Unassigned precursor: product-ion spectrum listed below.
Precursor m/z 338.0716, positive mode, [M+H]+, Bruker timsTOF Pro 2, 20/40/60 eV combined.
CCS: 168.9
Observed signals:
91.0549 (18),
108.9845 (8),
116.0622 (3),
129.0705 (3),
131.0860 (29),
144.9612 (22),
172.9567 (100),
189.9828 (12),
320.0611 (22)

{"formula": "C17H17Cl2NO2", "smiles": "O=C(NCC(O)CCc1ccccc1)c1c(Cl)cccc1Cl"}
